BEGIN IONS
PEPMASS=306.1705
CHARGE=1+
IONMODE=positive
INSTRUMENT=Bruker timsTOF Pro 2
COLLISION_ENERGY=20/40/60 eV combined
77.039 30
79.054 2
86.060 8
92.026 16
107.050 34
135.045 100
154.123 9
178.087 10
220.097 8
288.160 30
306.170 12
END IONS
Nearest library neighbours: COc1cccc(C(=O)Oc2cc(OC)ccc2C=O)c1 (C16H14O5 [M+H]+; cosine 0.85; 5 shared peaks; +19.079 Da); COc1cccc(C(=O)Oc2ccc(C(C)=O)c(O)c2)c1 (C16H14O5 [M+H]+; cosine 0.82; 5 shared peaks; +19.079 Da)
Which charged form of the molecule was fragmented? [M+H]+
Neutral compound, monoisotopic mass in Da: 305.1627
Formula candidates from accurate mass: C17H23NO4 (+1.7 ppm), C15H20FN5O (-6.4 ppm), C8H22F3N7S (+7.5 ppm); 18 CHNOPSFCl formulas within 10 ppm
Formula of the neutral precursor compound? C17H23NO4
Fragment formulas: 288.160 C17H22NO3+, 135.045 C8H7O2+, 107.050 C7H7O+, 92.026 C6H4O+, 77.039 C6H5+
Characteristic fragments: 135.045 = methylenedioxybenzyl or methoxybenzoyl, 77.039 = phenyl
Elucidated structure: OC1CCCC1C1COCCN1C(=O)c1cccc(OC)c1
